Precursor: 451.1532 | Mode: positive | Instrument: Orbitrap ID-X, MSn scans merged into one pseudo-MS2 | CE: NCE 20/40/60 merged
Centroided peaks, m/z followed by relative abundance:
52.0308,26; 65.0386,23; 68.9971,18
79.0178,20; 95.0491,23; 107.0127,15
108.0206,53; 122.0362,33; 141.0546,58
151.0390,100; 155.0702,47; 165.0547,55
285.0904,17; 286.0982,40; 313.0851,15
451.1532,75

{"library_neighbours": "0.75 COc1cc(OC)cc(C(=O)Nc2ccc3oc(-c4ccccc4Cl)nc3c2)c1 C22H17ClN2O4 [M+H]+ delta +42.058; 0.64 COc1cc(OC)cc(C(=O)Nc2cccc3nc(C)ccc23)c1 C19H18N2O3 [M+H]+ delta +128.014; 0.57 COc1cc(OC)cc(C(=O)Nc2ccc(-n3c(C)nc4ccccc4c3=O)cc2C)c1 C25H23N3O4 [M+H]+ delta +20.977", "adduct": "[M+H]+", "neutral_mass": "450.1459", "formula": "C24H23ClN4O3", "name": "HhAntag", "smiles": "COc1cc(OC)cc(C(=O)Nc2ccc(Cl)c(-c3nc4ccc(N(C)C)cc4[nH]3)c2)c1"}
